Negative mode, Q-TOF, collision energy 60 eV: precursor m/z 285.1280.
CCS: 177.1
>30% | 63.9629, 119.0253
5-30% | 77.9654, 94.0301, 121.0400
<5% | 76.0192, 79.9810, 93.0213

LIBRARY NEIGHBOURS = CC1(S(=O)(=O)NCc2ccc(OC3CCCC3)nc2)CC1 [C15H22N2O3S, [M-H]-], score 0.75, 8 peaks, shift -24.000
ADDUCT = [M-H]-
CANDIDATE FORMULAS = C13H22N2O3S (+0.6 ppm), C7H23N6O2PS (+4.2 ppm), C18H19FO2 (-5.7 ppm), C13H25ClF2S (+6.7 ppm); 31 CHNOPSFCl formulas within 10 ppm
FORMULA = C13H22N2O3S
FRAGMENTS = 121.0400 C6H5N2O-; 119.0253 C6H3N2O-; 94.0301 C5H4NO-; 93.0213 C5H3NO-; 79.9810 H2NO2S-; 77.9654 NO2S-; 76.0192 C5H2N-; 63.9629 O2S-
GROUPS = sulfonamide; pyridine
NAME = N-{[6-(propan-2-yloxy)pyridin-3-yl]methyl}butane-1-sulfonamide
SMILES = CCCCS(=O)(=O)NCc1ccc(OC(C)C)nc1
